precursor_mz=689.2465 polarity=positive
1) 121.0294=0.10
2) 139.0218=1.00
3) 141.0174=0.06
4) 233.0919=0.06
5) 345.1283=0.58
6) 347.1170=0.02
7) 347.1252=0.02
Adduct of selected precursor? [2M+H]+. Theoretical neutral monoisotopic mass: 344.1195. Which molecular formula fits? C18H20N2O3S. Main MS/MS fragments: 233.0919 C12H13N2O3+; 139.0218 C7H7OS+; 121.0294 C7H5O2+. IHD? 10. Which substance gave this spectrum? 3-[4-(5-ethylthiophene-2-carbonyl)piperazine-1-carbonyl]phenol. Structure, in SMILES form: CCc1ccc(C(=O)N2CCN(C(=O)c3cccc(O)c3)CC2)s1. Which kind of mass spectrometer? Bruker timsTOF Pro 2. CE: 40 eV. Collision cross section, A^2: 243.8.
